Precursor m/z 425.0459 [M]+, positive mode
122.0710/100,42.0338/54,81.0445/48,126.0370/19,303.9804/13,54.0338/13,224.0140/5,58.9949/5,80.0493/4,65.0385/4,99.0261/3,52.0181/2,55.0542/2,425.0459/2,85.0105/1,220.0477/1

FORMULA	C12H19N4O7P2S+
FRAGMENTS	303.9804 C6H12NO7P2S+; 224.0140 C6H11NO4PS+; 126.0370 C6H8NS+; 122.0710 C6H8N3+
CLASS	Organoheterocyclic compounds > Diazines > Pyrimidines and pyrimidine derivatives
NP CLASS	Alkaloids; Nicotinic acid alkaloids; Pyridine alkaloids
SMILES	Cc1ncc(C[n+]2csc(CCOP(=O)(O)OP(=O)(O)O)c2C)c(N)n1
NAME	thiamine diphosphate
INSTRUMENT	Orbitrap ID-X, MSn scans merged into one pseudo-MS2
COLLISION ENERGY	stepped or merged NCE 20/30/40/60
